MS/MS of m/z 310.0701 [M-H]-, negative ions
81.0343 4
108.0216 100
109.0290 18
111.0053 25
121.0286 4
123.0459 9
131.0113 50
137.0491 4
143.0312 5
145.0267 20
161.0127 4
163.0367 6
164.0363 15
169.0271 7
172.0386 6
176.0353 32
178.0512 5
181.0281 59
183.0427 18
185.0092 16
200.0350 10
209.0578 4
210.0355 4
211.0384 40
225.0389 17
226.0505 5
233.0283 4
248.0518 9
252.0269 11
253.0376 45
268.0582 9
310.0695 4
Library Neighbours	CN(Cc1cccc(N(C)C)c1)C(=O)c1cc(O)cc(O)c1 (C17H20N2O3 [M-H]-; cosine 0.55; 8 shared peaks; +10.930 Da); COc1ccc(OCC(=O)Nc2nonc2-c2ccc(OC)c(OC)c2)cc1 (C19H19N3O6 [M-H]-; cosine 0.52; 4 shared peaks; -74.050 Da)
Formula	C15H12F3NO3
Fragments	268.0582 C13H9F3NO2-; 185.0092 C8H2F3NO-; 164.0363 C8H6NO3-; 145.0267 C7H4F3-; 131.0113 C6H2F3-; 111.0053 C6HF2-; 109.0290 C6H5O2-; 108.0216 C6H4O2-
Smiles	CN(Cc1cc(F)c(F)c(F)c1)C(=O)c1cc(O)cc(O)c1
Instrument	Bruker timsTOF Pro 2
Collision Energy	40 eV
Ccs	171.0
